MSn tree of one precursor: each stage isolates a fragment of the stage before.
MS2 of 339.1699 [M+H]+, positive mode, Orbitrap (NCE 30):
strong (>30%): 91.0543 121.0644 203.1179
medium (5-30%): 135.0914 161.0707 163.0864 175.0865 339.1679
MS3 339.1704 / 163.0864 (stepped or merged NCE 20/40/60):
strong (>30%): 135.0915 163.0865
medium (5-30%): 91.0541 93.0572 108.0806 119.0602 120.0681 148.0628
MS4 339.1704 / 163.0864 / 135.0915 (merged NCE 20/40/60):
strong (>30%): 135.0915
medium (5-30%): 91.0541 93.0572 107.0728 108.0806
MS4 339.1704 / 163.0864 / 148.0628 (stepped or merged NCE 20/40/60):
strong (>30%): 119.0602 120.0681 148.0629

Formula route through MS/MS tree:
C20H23N2O3+, minus C11H12O2 gives C9H11N2O+, minus CO gives C8H11N2+
C20H23N2O3+, minus C11H12O2 gives C9H11N2O+, minus CH3 gives C8H8N2O+
FORMULA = C20H22N2O3
SMILES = Cc1cccc(OCC(=O)Nc2cccc(NC(=O)C3CC3)c2C)c1
NAME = N-(2-methyl-3-{[(3-methylphenoxy)acetyl]amino}phenyl)cyclopropanecarboxamide
